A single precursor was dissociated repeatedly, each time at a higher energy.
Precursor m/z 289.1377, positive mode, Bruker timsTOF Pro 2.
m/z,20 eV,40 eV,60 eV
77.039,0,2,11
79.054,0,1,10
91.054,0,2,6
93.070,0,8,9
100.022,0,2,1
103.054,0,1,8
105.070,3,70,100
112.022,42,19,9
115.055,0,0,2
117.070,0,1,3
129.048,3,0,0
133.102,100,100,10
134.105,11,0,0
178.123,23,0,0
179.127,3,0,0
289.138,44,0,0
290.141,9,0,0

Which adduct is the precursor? [M+H]+
Which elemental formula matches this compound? C16H20N2OS
Please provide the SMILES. Cc1ccc(C(C)(C)C(=O)NCCc2nccs2)cc1
